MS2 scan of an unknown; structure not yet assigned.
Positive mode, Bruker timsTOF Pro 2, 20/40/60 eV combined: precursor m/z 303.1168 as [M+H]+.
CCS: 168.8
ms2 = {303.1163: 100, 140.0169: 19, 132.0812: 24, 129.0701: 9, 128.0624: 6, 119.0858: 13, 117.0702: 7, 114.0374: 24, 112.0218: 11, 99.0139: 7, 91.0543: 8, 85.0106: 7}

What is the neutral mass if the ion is [M+H]+? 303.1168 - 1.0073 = 302.1095 Da.
Of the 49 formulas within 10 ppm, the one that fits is C16H18N2O2S (+2.1 ppm, RDBE 9).
Diagnostic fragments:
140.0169 C6H6NOS+, loss of C10H13NO
132.0812 C9H10N+, loss of C7H9NO2S
129.0701 C10H9+, loss of C6H10N2O2S
119.0858 C9H11+, loss of C7H8N2O2S
117.0702 C9H9+, loss of C7H10N2O2S
114.0374 C5H8NS+, loss of C11H11NO2
112.0218 C5H6NS+, loss of C11H13NO2
99.0139 C4H5NS+, loss of C12H14NO2
91.0543 C7H7+, loss of C9H12N2O2S; benzyl/tropylium
Each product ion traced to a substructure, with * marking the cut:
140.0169 *C(=O)c1scnc1CC
132.0812 *C1c2ccccc2CCN1*
114.0374 *c1scnc1CC
112.0218 *c1scnc1CC
Identified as [2-(4-ethyl-1,3-thiazole-5-carbonyl)-1,2,3,4-tetrahydroisoquinolin-1-yl]methanol (C16H18N2O2S); SMILES: CCc1ncsc1C(=O)N1CCc2ccccc2C1CO
